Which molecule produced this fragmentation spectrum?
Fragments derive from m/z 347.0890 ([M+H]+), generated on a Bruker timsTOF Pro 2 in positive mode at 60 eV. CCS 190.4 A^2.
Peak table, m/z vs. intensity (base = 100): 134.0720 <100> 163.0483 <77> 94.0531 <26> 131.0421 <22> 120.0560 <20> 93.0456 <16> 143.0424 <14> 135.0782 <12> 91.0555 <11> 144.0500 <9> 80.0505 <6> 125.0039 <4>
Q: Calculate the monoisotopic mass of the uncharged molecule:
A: 346.0808
Q: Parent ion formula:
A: C14H15ClF3N4O+
Q: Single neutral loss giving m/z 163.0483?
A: C8H9ClN2O
Q: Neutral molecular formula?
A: C14H14ClF3N4O
Q: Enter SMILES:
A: CNC(=O)c1ccc(Cl)c(NCc2cc(C(F)(F)F)nn2C)c1
Q: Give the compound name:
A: 4-chloro-N-methyl-3-({[1-methyl-3-(trifluoromethyl)-1H-pyrazol-5-yl]methyl}amino)benzamide
